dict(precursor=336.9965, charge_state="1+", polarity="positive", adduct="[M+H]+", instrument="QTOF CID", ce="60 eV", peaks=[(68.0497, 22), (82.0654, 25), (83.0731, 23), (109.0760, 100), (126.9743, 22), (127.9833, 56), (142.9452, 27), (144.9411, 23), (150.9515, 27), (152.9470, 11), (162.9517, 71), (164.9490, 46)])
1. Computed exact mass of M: 335.9902
2. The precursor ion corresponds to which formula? C12H12Cl2FN2O2S+
3. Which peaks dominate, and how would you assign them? 162.9517 C6H2Cl2F+, 142.9452 C6HCl2+, 109.0760 C6H9N2+, 83.0731 C5H9N+, 82.0654 C5H8N+
4. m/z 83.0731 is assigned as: C5H9N+
5. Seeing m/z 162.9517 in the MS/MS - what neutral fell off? C6H10N2O2S
6. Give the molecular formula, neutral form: C12H11Cl2FN2O2S
7. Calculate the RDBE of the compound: 7
8. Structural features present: nitrile, sulfonamide, benzene ring, piperidine, aryl fluoride, aryl chloride
9. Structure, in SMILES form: N#CC1CCN(S(=O)(=O)c2ccc(Cl)c(F)c2Cl)CC1
